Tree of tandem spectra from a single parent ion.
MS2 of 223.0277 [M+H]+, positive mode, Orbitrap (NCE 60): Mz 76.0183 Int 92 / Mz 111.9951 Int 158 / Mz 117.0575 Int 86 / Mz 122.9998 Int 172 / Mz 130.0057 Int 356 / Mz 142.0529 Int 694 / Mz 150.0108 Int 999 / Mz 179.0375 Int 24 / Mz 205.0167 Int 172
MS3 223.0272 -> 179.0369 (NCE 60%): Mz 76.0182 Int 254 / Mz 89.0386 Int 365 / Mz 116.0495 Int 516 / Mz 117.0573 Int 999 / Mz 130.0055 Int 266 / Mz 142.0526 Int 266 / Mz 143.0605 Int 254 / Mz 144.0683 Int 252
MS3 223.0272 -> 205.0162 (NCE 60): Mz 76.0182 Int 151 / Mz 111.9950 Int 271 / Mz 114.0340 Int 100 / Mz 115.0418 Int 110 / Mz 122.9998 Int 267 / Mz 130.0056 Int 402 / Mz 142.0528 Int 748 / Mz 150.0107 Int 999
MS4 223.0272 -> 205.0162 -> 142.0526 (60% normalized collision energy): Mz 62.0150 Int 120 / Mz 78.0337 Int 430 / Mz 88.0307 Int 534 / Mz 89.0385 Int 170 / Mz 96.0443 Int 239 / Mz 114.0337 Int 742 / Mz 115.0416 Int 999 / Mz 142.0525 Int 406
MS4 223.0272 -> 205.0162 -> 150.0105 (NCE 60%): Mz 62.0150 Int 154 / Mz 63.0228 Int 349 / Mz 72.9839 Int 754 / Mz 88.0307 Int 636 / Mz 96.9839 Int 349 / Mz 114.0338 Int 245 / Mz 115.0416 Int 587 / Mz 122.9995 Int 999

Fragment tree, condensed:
C10H8ClN2O2+ -(CO2)-> C9H8ClN2+
C10H8ClN2O2+ -(H2O)-> C10H6ClN2O+ -(CClO)-> C9H6N2+
C10H8ClN2O2+ -(H2O)-> C10H6ClN2O+ -(C2HNO)-> C8H5ClN+
State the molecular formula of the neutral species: C10H7ClN2O2. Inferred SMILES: O=C(O)c1cccn1-c1ncccc1Cl. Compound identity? 1-(3-chloropyridin-2-yl)-1H-pyrrole-2-carboxylic acid.
